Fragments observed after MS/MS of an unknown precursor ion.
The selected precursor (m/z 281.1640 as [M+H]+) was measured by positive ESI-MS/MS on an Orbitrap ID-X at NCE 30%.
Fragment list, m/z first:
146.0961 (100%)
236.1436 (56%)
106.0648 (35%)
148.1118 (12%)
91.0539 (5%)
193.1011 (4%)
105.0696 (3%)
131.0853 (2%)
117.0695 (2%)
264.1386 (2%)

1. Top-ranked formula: C18H20N2O
2. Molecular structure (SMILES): NC(C(=O)N1CCCc2ccccc2C1)c1ccccc1
